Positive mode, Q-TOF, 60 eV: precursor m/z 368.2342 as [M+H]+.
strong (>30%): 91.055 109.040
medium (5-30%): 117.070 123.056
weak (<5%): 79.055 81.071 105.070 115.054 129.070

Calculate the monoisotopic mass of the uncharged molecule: 367.2260. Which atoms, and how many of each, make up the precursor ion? C22H30N3O2+. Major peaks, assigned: 123.056 C6H7N2O+; 117.070 C9H9+; 109.040 C5H5N2O+; 91.055 C7H7+; 81.071 C6H9+. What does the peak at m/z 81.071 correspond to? C6H9+. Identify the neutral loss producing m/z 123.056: C16H23NO. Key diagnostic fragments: 91.055 = benzyl/tropylium. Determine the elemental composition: C22H29N3O2. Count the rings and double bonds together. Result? 10. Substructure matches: amide, benzene ring, pyrazole. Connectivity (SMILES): Cc1cc(C(=O)NCC2CCCC2c2ccccc2)n(C2CCOCC2)n1. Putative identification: 3-methyl-1-(oxan-4-yl)-N-[(2-phenylcyclopentyl)methyl]-1H-pyrazole-5-carboxamide.
